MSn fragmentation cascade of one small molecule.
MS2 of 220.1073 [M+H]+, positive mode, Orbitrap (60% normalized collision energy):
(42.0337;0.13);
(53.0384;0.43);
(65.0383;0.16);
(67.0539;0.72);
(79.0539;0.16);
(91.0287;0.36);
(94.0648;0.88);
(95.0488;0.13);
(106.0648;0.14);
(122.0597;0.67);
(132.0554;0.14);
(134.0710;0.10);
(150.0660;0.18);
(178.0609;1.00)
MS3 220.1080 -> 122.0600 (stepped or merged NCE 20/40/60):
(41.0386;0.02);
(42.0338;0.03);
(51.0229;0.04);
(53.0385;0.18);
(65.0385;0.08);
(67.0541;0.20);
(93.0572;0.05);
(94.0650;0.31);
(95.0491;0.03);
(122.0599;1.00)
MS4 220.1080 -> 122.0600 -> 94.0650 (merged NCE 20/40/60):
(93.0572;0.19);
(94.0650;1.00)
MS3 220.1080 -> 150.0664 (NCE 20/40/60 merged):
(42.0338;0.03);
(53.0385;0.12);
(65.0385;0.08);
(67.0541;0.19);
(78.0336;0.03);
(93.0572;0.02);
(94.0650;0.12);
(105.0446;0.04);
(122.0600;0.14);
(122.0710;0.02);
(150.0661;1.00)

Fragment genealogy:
C11H14N3O2+ -(C4H6O)-> C7H8N3O+
Formula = C11H13N3O2
Smiles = Cc1cc(C(=O)O)c2cnn(C(C)C)c2n1
